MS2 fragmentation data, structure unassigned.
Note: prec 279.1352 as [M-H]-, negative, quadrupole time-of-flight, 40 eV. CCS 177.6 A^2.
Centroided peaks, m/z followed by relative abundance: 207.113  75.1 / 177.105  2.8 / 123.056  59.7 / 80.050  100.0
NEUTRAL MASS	280.1423
PRECURSOR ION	C14H19N2O4-
FRAGMENTS	207.113 C11H15N2O2-, 123.056 C6H7N2O-, 80.050 C5H6N-
FORMULA	C14H20N2O4
RDBE	6
GROUPS	carboxylic acid, amide
SMILES	Cn1cccc1C(=O)N(CCC(=O)O)CC1CCCO1
